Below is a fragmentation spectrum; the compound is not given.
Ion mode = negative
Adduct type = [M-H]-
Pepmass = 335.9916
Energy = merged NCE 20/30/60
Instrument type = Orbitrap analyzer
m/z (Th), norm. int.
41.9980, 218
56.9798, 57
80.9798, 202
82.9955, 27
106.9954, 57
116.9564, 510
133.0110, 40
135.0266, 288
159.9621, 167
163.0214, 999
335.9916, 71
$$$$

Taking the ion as [M-H]-, the neutral mass is 335.9916 + 1.0073 = 336.9989 Da.
Mass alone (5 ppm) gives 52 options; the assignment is C15H12ClNO2S2, error -2.7 ppm, RDBE 10.
Diagnostic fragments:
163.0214 C9H7OS-, loss of C6H4ClNOS
135.0266 C8H7S-, loss of C7H4ClNO2S
116.9564 C4H2ClS-, loss of C11H9NO2S
80.9798 C4HS-, loss of C11H10ClNO2S
41.9980 CNO-, loss of C14H11ClOS2; cyanate
Each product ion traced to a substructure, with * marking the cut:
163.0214 *C(c1ccco1)c1cccs1
116.9564 *c1ccc(Cl)s1
80.9798 *c1cccs1
Result: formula C15H12ClNO2S2, SMILES O=C(NCC(c1ccco1)c1cccs1)c1ccc(Cl)s1
